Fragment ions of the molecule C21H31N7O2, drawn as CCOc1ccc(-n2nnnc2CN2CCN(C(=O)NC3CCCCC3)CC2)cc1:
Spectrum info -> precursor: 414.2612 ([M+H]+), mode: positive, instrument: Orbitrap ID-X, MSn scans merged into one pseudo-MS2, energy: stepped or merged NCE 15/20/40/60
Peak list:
**LARGE [> 30 %]** 99.092 [C5H11N2+] / 289.177 [C14H21N6O+]
**MEDIUM [5–30 %]** 42.034 [C2H4N+] / 44.050 [C2H6N+] / 56.049 [C3H6N+] / 70.065 [C4H8N+] / 224.176 [C12H22N3O+]
**SMALL [≤ 5 %]** 55.054 [C4H7+] / 84.068 [C4H8N2+] / 147.055 / 175.087
